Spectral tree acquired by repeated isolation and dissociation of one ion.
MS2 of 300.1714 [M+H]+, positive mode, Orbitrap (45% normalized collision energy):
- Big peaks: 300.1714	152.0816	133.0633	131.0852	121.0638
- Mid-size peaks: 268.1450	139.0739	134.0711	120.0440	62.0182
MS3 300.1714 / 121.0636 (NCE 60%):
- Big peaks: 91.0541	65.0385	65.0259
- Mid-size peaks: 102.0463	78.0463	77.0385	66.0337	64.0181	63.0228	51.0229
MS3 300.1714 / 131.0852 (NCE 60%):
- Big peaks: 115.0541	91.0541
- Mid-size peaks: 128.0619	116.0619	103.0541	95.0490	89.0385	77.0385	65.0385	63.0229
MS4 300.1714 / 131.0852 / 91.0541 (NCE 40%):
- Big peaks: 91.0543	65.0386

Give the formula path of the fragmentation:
C17H22N3O2+, minus C11H15O2 gives C6H7N3+
C17H22N3O2+, minus C7H11N3O2 gives C10H11+, minus C3H4 gives C7H7+
Question: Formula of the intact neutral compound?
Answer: C17H21N3O2
Question: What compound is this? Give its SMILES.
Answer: O(C)c1ccccc1C1CCN(c2cc(COC)ncn2)C1
